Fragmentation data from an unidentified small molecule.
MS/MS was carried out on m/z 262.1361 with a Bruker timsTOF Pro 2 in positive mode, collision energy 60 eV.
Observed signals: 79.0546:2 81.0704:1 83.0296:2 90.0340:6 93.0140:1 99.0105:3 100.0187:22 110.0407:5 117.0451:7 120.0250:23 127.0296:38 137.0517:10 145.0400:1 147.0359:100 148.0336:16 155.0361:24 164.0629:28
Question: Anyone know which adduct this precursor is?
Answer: [M+H]+
Question: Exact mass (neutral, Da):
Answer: 261.1277
Question: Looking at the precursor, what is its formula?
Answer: C14H17FN3O+
Question: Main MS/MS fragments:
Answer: 164.0629 C8H7FN3+, 147.0359 C8H4FN2+, 127.0296 C8H3N2+
Question: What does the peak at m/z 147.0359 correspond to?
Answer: C8H4FN2+
Question: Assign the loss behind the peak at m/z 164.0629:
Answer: C6H10O
Question: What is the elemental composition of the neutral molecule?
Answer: C14H16FN3O
Question: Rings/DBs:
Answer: 8
Question: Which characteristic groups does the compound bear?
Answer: alcohol; aniline nitrogen; benzene ring; pyrimidine; aryl fluoride
Question: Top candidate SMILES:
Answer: OCC1(Nc2ncnc3cccc(F)c23)CCCC1
